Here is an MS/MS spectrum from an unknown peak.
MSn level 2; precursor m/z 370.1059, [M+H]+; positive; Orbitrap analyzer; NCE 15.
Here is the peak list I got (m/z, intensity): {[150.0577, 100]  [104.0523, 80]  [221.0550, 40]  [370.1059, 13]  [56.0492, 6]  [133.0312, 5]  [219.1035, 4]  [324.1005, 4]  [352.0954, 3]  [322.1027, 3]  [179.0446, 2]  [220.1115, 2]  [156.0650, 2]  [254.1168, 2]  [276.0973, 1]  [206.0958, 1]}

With [M+H]+ as the ion type, we get M = 370.1059 - 1.0073 = 369.0986.
A 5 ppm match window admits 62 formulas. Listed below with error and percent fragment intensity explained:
C12H23ClF3NO4S -0.6 ppm, 95%
C13H21F2N3O3S2 -1.7 ppm, 97%
C15H19N3O6S -2.3 ppm, 99%
C14H25FNO3PS2 -3.1 ppm, 97%
The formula C15H19N3O6S best accounts for the observed fragments, at -2.3 ppm and RDBE 8.
Fragment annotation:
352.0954 C15H18N3O5S+, loss of water (H2O)
324.1005 C14H18N3O4S+, loss of formic acid (or H2O + CO) (CH2O2)
221.0550 C10H9N2O4+, loss of C5H11NO2S
150.0577 C5H12NO2S+, loss of C10H8N2O4
133.0312 C5H9O2S+, loss of C10H11N3O4
104.0523 C4H10NS+, loss of C11H10N2O6
56.0492 C3H6N+, loss of C12H14N2O6S
Substructures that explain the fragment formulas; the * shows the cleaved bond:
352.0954 *C(=O)C(CCSC)NC(=O)CCNC(=O)c1ccc([N+](=O)[O-])cc1
324.1005 *C(CCSC)NC(=O)CCNC(=O)c1ccc([N+](=O)[O-])cc1
221.0550 *C(=O)CCNC(=O)c1ccc([N+](=O)[O-])cc1
150.0577 *NC(CCSC)C(=O)O
Result: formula C15H19N3O6S, SMILES CSCCC(NC(=O)CCNC(=O)c1ccc([N+](=O)[O-])cc1)C(=O)O
